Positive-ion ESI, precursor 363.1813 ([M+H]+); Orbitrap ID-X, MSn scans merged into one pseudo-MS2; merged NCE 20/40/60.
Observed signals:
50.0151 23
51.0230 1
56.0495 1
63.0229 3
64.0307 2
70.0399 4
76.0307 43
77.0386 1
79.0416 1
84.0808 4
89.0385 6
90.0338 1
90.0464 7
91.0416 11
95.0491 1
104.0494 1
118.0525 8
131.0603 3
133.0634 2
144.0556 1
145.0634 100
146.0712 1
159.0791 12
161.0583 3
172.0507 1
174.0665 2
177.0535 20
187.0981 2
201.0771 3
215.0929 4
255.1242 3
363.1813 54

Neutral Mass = 362.1743
Precursor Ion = C21H23N4O2+
Fragments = 145.0634 C8H7N3+, 91.0416 C6H5N+, 90.0464 C7H6+, 76.0307 C6H4+, 50.0151 C4H2+
Diagnostic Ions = 84.0808 = tetrahydropyridinium (piperidine type)
Formula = C21H22N4O2
Rdbe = 13
Groups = amide, alcohol, benzene ring, piperidine
Smiles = O=C(c1ccc(-n2cnnc2)cc1)N1CCC(C(O)c2ccccc2)CC1
